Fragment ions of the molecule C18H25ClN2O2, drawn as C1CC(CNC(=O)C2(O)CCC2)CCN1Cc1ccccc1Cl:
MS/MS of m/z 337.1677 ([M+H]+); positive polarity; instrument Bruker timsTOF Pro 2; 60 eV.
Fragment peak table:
- intense, 30-100%: 125.0158
- moderate, 5-30%: 89.0388 98.9998
- faint, 0-5%: 96.0812
Collision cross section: 175.2
